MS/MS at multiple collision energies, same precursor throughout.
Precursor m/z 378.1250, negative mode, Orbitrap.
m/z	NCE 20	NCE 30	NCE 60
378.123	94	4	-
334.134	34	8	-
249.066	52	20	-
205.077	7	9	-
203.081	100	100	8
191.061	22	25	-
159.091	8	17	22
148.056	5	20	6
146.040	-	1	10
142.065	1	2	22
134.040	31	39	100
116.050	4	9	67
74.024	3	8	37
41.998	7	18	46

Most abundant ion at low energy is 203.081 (C11H11N2O2-); at high energy it is 134.040 (C8H5FN-).
{"adduct": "[M-H]-", "formula": "C21H18FN3O3", "smiles": "c1ccc2c(CC(NC(=O)Cn3ccc4ccc(F)cc43)C(=O)O)c[nH]c2c1"}
